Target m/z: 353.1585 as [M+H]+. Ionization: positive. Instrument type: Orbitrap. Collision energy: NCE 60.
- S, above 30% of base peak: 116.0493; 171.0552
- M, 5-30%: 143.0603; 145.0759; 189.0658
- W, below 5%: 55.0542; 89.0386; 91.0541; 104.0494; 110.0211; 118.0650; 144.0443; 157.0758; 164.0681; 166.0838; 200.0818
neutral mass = 352.1511
precursor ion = C17H20F3N4O+
fragments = 171.0552 C10H7N2O+; 145.0759 C9H9N2+; 143.0603 C9H7N2+
formula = C17H19F3N4O
rdbe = 9
groups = amide; tertiary amine; benzene ring; pyrrolidine; imidazole; trifluoromethyl
smiles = FC(F)(F)CN1CCC(CNC(=O)c2cncn2-c2ccccc2)C1
